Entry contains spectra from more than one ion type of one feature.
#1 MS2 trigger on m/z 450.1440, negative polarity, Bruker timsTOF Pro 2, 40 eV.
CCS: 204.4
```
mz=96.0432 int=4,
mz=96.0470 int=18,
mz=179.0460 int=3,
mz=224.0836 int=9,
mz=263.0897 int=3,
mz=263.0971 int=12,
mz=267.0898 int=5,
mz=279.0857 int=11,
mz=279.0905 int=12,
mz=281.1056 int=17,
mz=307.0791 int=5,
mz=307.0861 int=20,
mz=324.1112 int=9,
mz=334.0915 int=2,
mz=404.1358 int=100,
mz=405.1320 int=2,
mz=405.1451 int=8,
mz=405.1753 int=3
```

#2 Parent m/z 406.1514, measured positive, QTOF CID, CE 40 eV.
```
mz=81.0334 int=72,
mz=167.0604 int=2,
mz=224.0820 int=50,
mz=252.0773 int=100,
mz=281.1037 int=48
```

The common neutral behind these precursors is 405.1458 from 450.1440 as [M+HCOO]-, 405.1441 from 406.1514 as [M+H]+.
formula	C21H19N5O4
fragments	from the [M+H]+ precursor, 281.1037 C15H13N4O2+, 252.0773 C14H10N3O2+, 224.0820 C13H10N3O+, 81.0334 C5H5O+
smiles	c1(=O)[nH]c2ncc(-c3cccc(C(=O)NCC(=O)NCc4ccco4)c3)cc2n1C
